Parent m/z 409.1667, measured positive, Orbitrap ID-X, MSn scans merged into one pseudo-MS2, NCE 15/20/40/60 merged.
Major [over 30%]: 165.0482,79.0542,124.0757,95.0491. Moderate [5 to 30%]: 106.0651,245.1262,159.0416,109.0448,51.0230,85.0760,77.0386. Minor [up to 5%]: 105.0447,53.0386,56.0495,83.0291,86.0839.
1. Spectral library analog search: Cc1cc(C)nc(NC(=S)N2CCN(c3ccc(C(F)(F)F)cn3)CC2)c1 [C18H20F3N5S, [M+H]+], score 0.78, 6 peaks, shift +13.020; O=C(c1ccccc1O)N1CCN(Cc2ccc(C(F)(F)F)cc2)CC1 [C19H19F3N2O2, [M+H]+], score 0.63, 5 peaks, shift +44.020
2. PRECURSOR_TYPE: [M+H]+
3. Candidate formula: C20H23F3N4S
4. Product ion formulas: 245.1262 C12H16F3N2+; 165.0482 C8H9N2S+; 159.0416 C8H6F3+; 106.0651 C7H8N+; 79.0542 C6H7+
5. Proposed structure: c1cc(C(F)(F)F)ccc1CN1CCN(C(=S)Nc2cc(C)cc(C)n2)CC1
